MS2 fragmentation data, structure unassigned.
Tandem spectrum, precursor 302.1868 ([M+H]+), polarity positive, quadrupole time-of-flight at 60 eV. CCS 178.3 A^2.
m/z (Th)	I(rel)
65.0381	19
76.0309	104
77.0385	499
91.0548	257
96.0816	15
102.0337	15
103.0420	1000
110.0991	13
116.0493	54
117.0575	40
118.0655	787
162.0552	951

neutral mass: 301.1790
precursor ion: C17H24N3O2+
fragments: 162.0552 C9H8NO2+; 118.0655 C8H8N+; 103.0420 C7H5N+
diagnostic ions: 91.0548 = benzyl/tropylium; 77.0385 = phenyl
formula: C17H23N3O2
rdbe: 8
groups: tertiary amine, benzene ring, pyrrolidine
smiles: n1(C)c(=O)oc2cc(CN3CCC4(CCN(C)C4)C3)ccc21
name: 3-methyl-6-({7-methyl-2,7-diazaspiro[4.4]nonan-2-yl}methyl)-2,3-dihydro-1,3-benzoxazol-2-one
